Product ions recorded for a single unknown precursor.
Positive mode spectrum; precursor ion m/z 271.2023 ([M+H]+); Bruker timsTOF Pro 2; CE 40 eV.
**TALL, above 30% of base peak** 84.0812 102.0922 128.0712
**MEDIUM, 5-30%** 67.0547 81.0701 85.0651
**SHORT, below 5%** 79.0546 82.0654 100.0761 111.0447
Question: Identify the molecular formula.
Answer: C14H26N2O3
Question: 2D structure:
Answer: CCOC1CC(CCNC(=O)N2CCCC2CO)C1
Question: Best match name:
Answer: (2S)-N-[2-(3-ethoxycyclobutyl)ethyl]-2-(hydroxymethyl)pyrrolidine-1-carboxamide
